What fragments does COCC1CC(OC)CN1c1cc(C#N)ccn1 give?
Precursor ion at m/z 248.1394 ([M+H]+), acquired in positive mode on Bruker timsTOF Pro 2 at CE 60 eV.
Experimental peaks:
mz: [75.0108,76.0184,80.0496,89.0383,90.0341,92.0373,103.0294,105.0446,115.0418,117.0449,129.0452,130.0407,132.0564,142.0530,144.0561,155.0614,156.0561,157.0665,168.0571,169.0636]
int: [3,25,12,3,3,5,100,8,5,5,3,5,14,22,65,4,6,4,5,7]
assignment: ["C5HN+","C5H2N+","C5H6N+",null,"C6H4N+","C5H4N2+","C6H3N2+","C6H5N2+",null,"C7H5N2+","C8H5N2+","C7H4N3+","C7H6N3+","C9H6N2+","C8H6N3+","C10H7N2+","C9H6N3+",null,"C10H6N3+",null]
Ion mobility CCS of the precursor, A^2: 156.2
